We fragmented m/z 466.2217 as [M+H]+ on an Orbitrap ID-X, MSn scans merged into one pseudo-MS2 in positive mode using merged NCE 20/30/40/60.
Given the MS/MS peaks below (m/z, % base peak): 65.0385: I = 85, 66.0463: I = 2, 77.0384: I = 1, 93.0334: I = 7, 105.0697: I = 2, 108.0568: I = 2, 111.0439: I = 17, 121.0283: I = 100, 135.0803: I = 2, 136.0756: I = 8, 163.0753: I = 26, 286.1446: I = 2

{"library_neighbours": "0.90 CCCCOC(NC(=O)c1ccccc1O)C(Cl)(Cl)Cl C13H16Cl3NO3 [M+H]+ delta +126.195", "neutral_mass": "465.2151", "candidate_formulas": "C28H32FNO2S (+1.4 ppm), C15H38Cl2N7O3P (-1.4 ppm), C27H31NO6 (-1.5 ppm), C20H33F6NO2S (+1.7 ppm), C15H29ClF5N9 (-2.2 ppm); 80 CHNOPSFCl formulas within 5 ppm", "formula": "C27H31NO6", "smiles": "COc1ccc(OCC(O)CN(C(=O)c2ccc(OC(C)C)cc2)c2ccc(OC)cc2)cc1"}
